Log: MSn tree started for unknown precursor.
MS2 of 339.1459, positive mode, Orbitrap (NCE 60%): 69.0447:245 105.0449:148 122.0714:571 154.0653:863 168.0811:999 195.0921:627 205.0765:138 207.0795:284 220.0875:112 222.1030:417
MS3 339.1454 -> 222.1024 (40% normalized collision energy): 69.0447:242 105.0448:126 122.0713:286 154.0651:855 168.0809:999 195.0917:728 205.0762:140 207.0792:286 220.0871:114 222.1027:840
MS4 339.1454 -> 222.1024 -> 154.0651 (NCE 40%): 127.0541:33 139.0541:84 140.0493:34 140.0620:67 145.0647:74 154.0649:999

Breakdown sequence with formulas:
C18H19N4O3+ -(C4H7NO3)-> C14H12N3+ -(C3H4N2)-> C11H8N+
Question: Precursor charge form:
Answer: [M+H]+
Question: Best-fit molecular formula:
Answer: C18H18N4O3
Question: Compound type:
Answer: Organoheterocyclic compounds > Imidazopyridines
Question: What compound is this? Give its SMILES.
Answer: O=C(O)CCC(=O)N1CCc2[nH]cnc2C1c1cccc2[nH]ccc12
